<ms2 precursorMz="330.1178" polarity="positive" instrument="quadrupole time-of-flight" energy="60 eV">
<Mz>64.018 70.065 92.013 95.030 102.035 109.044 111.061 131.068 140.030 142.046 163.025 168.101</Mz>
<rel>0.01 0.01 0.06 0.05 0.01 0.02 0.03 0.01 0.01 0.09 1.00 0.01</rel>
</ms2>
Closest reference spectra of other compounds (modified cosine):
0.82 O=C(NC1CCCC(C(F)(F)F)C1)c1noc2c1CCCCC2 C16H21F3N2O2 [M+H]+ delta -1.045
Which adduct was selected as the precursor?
[M+H]+
From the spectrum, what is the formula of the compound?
C13H14F3N5O2
What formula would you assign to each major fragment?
163.025 C6H3N4O2+
SMILES:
n1c[nH]c(=O)c2[nH]nc(C(=O)N3CC(C(F)(F)F)CCC3C)c12
Best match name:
3-[2-methyl-5-(trifluoromethyl)piperidine-1-carbonyl]-1H,6H,7H-pyrazolo[4,3-d]pyrimidin-7-one
